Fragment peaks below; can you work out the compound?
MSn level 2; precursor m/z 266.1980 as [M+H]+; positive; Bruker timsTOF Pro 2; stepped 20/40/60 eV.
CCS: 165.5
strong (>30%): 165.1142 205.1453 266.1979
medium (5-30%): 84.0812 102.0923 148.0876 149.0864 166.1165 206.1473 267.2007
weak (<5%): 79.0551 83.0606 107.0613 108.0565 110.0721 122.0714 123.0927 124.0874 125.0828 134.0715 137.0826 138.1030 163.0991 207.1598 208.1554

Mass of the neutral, [M+H]+ basis: 266.1980 - 1.0073 = 265.1907 Da
There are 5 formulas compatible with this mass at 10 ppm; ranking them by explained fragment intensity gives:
C13H23N5O +1.7 ppm, 88%
C12H27NO5 +6.8 ppm, 67%
C10H24FN5O2 -2.6 ppm, 31%
C11H28N3O2P -4.5 ppm, 14%
Peak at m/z 123.0927: consistent with C7H11N2+ from C13H23N5O, impossible for C12H27NO5.
Most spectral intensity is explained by C13H23N5O; it sits at +1.7 ppm with RDBE 5.
Candidate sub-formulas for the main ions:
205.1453 C11H17N4+, loss of C2H7NO
165.1142 C8H13N4+, loss of C5H11NO
148.0876 C8H10N3+, loss of C5H14N2O
134.0715 C7H8N3+, loss of C6H16N2O
125.0828 C5H9N4+, loss of C8H15NO
102.0923 C5H12NO+, loss of C8H12N4
84.0812 C5H10N+, loss of C8H14N4O
These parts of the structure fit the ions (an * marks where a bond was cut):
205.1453 *C(C)CN(CC(*)C)c1nnc(C)c(C)n1
125.0828 *N(*)c1nnc(C)c(C)n1
Confirmed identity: 2-[(2R,6S)-4-(5,6-dimethyl-1,2,4-triazin-3-yl)-2,6-dimethylpiperazin-1-yl]ethan-1-ol, C13H23N5O, Cc1nnc(N2CC(C)N(CCO)C(C)C2)nc1C
